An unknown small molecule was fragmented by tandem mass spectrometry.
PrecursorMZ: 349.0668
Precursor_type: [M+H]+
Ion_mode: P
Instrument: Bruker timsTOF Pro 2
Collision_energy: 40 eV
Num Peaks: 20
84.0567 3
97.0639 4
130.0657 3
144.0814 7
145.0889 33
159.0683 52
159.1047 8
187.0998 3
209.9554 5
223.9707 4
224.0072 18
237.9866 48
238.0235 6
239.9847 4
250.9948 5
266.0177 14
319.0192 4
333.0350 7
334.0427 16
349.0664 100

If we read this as [M+H]+, the neutral should be 349.0668 - 1.0073 = 348.0595 Da.
Elemental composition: C15H17BrN4O, +2.7 ppm, RDBE 9.
Fragment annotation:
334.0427 C14H15BrN4O+, loss of a methyl radical (CH3)
333.0350 C14H14BrN4O+, loss of CH4
266.0177 C12H13BrNO+, loss of C3H5N3
238.0235 C11H13BrN+, loss of C4H5N3O
237.9866 C10H9BrNO+, loss of C5H9N3
224.0072 C10H11BrN+, loss of C5H7N3O
209.9554 C8H5BrNO+, loss of C7H13N3
159.1047 C11H13N+, loss of C4H5BrN3O
159.0683 C8H7N4+, loss of C7H11BrO
This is 7-bromo-4,4-dimethyl-1-(1-methyl-1H-1,2,3-triazole-5-carbonyl)-1,2,3,4-tetrahydroquinoline (C15H17BrN4O): Cn1nncc1C(=O)N1CCC(C)(C)c2ccc(Br)cc21
